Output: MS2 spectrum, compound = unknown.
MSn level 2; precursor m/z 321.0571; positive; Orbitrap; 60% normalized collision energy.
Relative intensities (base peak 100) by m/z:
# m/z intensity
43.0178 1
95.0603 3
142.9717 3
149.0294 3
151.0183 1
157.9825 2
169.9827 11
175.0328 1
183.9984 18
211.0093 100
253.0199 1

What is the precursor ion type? [M+H]+. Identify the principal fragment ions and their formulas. 211.0093 C9H8ClN2S+; 169.9827 C7H5ClNS+. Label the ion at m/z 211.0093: C9H8ClN2S+. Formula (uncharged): C14H13ClN4OS. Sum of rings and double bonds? 10. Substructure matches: amide, benzene ring, pyrazole, thiazole, aryl chloride. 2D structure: CC(=O)N(CCn1cccn1)c1nc2c(Cl)cccc2s1.
